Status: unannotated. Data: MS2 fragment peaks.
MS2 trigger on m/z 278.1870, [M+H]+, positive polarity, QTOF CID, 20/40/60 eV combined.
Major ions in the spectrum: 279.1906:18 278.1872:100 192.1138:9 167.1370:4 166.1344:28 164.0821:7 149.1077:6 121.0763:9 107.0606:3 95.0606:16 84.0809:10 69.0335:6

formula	C15H23N3O2
name	1-[4-(1-methyl-1H-pyrazol-5-yl)piperidin-1-yl]-2-[(3R)-oxolan-3-yl]ethan-1-one
smiles	Cn1nccc1C1CCN(C(=O)CC2CCOC2)CC1
